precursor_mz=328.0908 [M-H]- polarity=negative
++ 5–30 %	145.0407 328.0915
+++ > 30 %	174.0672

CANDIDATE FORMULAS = C17H13F2N3O2 (+1.5 ppm), C13H22Cl2FNO3 (+6.1 ppm), C12H22ClFNO4P (+6.6 ppm); 61 CHNOPSFCl formulas within 10 ppm
FORMULA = C17H13F2N3O2
FRAGMENTS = 174.0672 C9H8N3O-, 145.0407 C8H5N2O-
SMILES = O=C(Cc1ccc(F)c(F)c1)NCc1nc2ccccc2c(=O)[nH]1
INSTRUMENT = Bruker timsTOF Pro 2
COLLISION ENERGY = stepped 20/40/60 eV
CCS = 177.3
